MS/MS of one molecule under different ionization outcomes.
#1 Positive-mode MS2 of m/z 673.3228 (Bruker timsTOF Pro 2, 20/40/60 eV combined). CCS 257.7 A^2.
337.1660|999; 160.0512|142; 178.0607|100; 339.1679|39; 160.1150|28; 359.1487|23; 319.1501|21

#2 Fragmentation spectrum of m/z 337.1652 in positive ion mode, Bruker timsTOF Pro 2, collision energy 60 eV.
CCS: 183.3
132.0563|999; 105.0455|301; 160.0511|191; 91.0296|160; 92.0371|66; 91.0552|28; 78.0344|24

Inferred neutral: 336.1578 from 673.3228 as [2M+H]+; 336.1579 from 337.1652 as [M+H]+
FORMULA	C19H20N4O2
FRAGMENTS	from the [2M+H]+ precursor, 337.1660 C19H21N4O2+, 160.0512 C8H6N3O+
SMILES	Cc1nc2c(C(=O)N3CCC(CO)(c4ccccc4)C3)ccnc2[nH]1
